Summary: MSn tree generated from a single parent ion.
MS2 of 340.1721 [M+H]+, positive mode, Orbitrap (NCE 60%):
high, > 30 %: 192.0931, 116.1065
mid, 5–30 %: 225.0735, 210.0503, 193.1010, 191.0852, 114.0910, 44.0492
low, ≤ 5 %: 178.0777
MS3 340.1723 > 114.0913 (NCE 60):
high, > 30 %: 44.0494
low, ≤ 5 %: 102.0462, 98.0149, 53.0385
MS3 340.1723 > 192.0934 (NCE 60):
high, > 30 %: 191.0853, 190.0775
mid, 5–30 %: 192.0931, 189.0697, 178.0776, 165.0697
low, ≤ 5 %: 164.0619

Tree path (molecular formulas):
C21H26NOS+ -(C15H14S)-> C6H12NO+
C21H26NOS+ -(C6H14NOS)-> C15H12+
1. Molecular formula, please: C21H25NOS
2. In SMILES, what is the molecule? Cc1ccc2c(c1)C(OC1CCN(C)CC1)c1ccccc1CS2
